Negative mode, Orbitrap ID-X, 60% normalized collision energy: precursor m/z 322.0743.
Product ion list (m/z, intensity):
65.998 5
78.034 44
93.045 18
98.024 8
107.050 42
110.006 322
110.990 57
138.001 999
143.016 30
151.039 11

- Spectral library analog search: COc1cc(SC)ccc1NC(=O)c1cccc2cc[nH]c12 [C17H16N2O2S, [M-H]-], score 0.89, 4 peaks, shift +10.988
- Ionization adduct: [M-H]-
- Exact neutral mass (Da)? 323.0827
- Molecular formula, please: C15H17NO5S
- Top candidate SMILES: C1C=CCC(C(=O)O)C1C(=O)Nc1sc(C)cc1C(=O)OC
- Substance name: 6-{[3-(methoxycarbonyl)-5-methylthiophen-2-yl]carbamoyl}cyclohex-3-ene-1-carboxylic acid
